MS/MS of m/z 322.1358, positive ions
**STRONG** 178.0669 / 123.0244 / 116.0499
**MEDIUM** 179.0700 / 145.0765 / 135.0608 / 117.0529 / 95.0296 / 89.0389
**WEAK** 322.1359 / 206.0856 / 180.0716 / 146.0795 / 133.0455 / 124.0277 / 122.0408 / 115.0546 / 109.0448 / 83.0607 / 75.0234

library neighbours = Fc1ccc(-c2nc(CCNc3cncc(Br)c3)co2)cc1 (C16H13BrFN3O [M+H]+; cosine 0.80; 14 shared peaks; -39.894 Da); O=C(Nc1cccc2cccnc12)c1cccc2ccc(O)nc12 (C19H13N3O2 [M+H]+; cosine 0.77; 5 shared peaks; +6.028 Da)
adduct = [M+H]+
candidate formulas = C16H17F2N3O2 (-1.1 ppm), C19H16FN3O (+2.4 ppm), C11H17F6N3O (+2.9 ppm), C9H17F2N9S (-3.3 ppm), C8H22ClF2N7S (-9.0 ppm); 44 CHNOPSFCl formulas within 10 ppm
formula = C19H16FN3O
smiles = c1cc(-c2nc(CCNCc3ccc(C#N)cc3)co2)ccc1F
instrument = Bruker timsTOF Pro 2
collision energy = 20/40/60 eV combined
ccs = 179.1
